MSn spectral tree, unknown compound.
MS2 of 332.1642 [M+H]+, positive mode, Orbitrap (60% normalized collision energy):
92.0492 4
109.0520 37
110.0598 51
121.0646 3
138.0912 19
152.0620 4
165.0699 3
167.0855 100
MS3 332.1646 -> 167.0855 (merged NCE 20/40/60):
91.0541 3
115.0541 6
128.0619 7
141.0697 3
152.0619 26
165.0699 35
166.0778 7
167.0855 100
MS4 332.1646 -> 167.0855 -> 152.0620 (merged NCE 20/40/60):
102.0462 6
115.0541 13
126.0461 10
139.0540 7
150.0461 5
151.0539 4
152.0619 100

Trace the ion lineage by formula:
C22H22NO2+ -(C9H11NO2)-> C13H11+ -(CH3)-> C12H8+
Formula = C22H21NO2
Smiles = CCOc1ccccc1NC(=O)Cc1ccc(-c2ccccc2)cc1
